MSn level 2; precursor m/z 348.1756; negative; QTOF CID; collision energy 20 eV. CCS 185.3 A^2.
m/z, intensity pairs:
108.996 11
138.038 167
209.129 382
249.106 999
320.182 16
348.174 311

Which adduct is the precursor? [M-H]-. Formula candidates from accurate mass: C18H27N3O2S (+1.4 ppm), C16H32NO3PS (-3.4 ppm), C15H28F5NS (-9.7 ppm); 38 CHNOPSFCl formulas within 10 ppm. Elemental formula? C18H27N3O2S. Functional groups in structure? amide, thioether, pyridine, piperidine. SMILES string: CCSc1cc(C(=O)N2CCCCC2C(=O)NC(C)(C)C)ccn1.
